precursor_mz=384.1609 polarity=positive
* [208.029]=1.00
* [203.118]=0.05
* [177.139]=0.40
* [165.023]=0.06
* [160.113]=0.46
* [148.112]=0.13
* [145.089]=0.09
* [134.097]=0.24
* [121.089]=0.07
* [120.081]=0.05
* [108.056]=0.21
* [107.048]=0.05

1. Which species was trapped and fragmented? [M+H]+
2. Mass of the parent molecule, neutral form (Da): 383.1528
3. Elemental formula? C18H21N7OS
4. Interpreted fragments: 208.029 C7H6N5OS+, 177.139 C11H17N2+, 160.113 C11H14N+, 134.097 C9H12N+, 108.056 C5H6N3+
5. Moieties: aniline nitrogen; urea; benzene ring; pyrazole
6. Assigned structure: c1cccc2c1N(C)CC(C)N(C(=O)Nc1nnc(-c3cn[nH]c3C)s1)C2
7. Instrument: Bruker timsTOF Pro 2
8. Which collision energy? 40 eV
9. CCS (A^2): 193.6
